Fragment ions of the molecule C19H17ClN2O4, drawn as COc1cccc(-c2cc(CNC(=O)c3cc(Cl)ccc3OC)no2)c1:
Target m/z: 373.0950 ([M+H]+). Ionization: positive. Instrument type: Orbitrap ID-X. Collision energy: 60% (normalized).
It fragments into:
HIGH (above 30% of base peak): 169.0050 [C8H6ClO2+]
MID (5-30%): 139.0056 / 125.9864 [C6H3ClO+] / 129.0099 [C6H6ClO+] / 113.0149 [C6H6Cl+]
LOW (below 5%): 171.9922 / 95.0488 [C6H7O+] / 105.0444
